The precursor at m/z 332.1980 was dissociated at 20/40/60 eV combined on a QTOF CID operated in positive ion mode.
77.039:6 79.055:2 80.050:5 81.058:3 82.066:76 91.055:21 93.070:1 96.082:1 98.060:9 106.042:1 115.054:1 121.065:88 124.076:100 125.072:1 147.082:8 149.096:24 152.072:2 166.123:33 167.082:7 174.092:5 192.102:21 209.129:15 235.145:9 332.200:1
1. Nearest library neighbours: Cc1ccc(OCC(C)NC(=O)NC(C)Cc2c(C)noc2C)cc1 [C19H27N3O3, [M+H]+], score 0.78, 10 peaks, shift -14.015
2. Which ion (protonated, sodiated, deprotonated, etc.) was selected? [M+H]+
3. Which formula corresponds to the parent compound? C18H25N3O3
4. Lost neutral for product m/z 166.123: C8H10N2O2
5. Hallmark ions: 91.055 = benzyl/tropylium
6. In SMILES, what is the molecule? COc1cccc(CCCNC(=O)NC(C)c2c(C)noc2C)c1
